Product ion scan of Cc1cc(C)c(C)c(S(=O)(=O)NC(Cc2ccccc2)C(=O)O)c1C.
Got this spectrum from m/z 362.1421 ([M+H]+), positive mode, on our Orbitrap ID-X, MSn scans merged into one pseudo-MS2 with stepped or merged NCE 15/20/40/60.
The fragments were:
77.038 9 (C6H5+); 91.054 4 (C7H7+); 95.049 4; 103.054 17 (C8H7+); 119.049 9 (C8H7O+); 120.080 100 (C8H10N+); 133.101 8 (C10H13+); 135.116 5 (C10H15+); 151.111 10; 182.027 3 (C8H8NO2S+); 316.136 3 (C18H22NO2S+)
